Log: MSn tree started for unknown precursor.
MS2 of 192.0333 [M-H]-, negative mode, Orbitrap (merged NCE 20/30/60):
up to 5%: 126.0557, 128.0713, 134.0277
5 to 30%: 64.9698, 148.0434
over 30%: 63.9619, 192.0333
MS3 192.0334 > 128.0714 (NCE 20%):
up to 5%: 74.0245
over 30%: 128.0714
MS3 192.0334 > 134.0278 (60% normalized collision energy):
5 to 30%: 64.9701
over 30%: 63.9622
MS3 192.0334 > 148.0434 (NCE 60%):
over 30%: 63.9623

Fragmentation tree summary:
C6H10NO4S- -(O2S)-> C6H10NO2-
C6H10NO4S- -(C2H2O2)-> C4H8NO2S-
C6H10NO4S- -(CO2)-> C5H10NO2S-
Formula: C6H11NO4S
Smiles: O=C(O)CN1CCCCS1(=O)=O
